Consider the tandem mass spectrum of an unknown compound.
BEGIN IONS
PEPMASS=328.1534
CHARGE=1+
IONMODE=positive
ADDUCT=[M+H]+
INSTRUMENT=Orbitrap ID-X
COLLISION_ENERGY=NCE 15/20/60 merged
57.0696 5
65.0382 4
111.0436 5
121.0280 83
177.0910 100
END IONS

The [M+H]+ assignment implies a neutral mass of 328.1534 - 1.0073 = 327.1461 Da.
Note: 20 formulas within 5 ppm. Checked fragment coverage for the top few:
C14H22ClN5O2 -0.2 ppm, 100%
C13H22N5O3P +0.3 ppm, 100%
C12H18FN7O3 +1.9 ppm, 100%
C19H21NO4 -2.9 ppm, 100%
Equal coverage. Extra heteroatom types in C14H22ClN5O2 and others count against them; C19H21NO4 stands (-2.9 ppm, RDBE 10).
Interpretation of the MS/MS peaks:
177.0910 C11H13O2+, loss of C8H9NO2
121.0280 C7H5O2+, loss of C12H17NO2
65.0382 C5H5+, loss of C14H17NO4
57.0696 C4H9+, loss of C15H13NO4; butyl cation
Possible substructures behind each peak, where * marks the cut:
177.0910 *C(=O)c1ccc(OCC(C)C)cc1
57.0696 *CC(C)C
Identified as O(C)C(=O)c1ccccc1NC(=O)c1ccc(OCC(C)C)cc1 (molecular formula C19H21NO4).
